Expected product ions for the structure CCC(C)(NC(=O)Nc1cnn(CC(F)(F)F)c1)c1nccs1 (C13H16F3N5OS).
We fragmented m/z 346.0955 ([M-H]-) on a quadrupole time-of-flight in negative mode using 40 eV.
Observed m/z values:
m/z 81.0333/1.00 (C5H5O-); 97.0208/0.70; 164.0431/0.62; 138.0378/0.24 (C7H8NS-); 94.0422/0.22; 144.0390/0.17; 124.0321/0.14 (C5H3FN3-); 144.0366/0.10.
CCS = 179.6
